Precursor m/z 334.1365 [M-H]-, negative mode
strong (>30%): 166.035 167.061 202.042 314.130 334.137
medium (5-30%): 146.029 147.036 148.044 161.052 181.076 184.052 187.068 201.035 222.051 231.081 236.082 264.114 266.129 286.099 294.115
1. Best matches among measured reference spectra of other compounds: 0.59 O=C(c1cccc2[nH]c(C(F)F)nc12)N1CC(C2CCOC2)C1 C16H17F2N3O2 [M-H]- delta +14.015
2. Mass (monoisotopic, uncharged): 335.1445
3. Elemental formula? C17H19F2N3O2
4. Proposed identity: N-cyclopropyl-2-(difluoromethyl)-N-[(oxolan-3-yl)methyl]-1H-1,3-benzodiazole-4-carboxamide
5. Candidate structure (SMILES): C1CC(CN(C(=O)c2cccc3[nH]c(C(F)F)nc23)C2CC2)CO1
6. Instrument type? Bruker timsTOF Pro 2
7. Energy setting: 40 eV
8. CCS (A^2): 173.3
